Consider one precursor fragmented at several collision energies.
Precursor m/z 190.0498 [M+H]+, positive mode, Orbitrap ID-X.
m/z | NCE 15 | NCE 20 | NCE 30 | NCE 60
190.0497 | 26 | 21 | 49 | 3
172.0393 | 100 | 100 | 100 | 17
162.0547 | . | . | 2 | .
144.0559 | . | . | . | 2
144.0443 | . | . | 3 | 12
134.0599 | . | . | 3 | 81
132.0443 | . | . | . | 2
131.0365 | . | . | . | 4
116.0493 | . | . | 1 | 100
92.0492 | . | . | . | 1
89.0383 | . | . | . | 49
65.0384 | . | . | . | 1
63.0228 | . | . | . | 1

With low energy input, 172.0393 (C10H6NO2+) is the prominent product ion; with high energy input, 116.0493 (C8H6N+) is.
formula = C10H7NO3
smiles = c1ccnc2c(O)c(C(=O)O)ccc12
